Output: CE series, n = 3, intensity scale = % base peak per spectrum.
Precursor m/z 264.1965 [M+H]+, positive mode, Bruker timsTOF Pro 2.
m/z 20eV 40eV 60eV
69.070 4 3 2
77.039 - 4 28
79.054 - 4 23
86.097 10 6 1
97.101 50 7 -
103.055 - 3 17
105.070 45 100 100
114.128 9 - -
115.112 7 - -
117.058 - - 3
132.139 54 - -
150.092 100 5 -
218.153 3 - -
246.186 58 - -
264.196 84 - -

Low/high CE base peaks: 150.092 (C9H12NO+) / 105.070 (C8H9+).
{"fragments": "246.186 C16H24NO+, 150.092 C9H12NO+, 132.139 C7H18NO+, 105.070 C8H9+, 103.055 C8H7+, 97.101 C7H13+, 79.054 C6H7+, 77.039 C6H5+", "formula": "C16H25NO2", "smiles": "Cc1ccc(CC(=O)NC(CCO)C(C)(C)C)cc1"}
